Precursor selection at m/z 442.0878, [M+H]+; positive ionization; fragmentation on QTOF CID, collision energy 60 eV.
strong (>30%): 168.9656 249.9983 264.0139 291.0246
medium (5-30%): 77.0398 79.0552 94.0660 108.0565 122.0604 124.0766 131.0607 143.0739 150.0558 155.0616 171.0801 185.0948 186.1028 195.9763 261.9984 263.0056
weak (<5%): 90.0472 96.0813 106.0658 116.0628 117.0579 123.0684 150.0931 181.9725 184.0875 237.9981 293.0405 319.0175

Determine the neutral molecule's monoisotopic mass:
441.0800
What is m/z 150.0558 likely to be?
C8H8NO2+
Can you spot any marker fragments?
77.0398 = phenyl
Formula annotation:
C20H20BrN5O2
Index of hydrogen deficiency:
13
Substructures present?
amide, benzene ring, aryl bromide
What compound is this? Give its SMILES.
O=C(c1noc2c1CCCC2)N1CCn2c(Cc3cccc(Br)c3)nnc2C1
